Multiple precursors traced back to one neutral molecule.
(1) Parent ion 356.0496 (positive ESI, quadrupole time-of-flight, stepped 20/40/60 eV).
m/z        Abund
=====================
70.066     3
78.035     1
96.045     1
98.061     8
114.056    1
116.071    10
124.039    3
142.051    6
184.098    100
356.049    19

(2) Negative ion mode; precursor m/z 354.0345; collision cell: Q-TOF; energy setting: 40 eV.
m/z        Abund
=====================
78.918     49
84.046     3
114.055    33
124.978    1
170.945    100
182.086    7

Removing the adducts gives 355.0423 from 356.0496 as [M+H]+, 355.0418 from 354.0345 as [M-H]-.
Q: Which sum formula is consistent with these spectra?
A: C15H18BrNO4
Q: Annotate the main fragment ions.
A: from the [M-H]- precursor, 170.945 C6H4BrO-, 114.055 C5H8NO2-, 84.046 C4H6NO-, 78.918 Br-
Q: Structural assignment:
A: O=C(O)C1CCN(C(=O)CCCOc2ccccc2Br)C1
